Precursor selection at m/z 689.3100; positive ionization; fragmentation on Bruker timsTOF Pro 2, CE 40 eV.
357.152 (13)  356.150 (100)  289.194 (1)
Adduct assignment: [2M+Na]+
Neutral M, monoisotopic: 333.1601
From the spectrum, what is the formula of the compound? C16H20FN5O2
Identify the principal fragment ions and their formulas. 356.150 C16H20FN5NaO2+
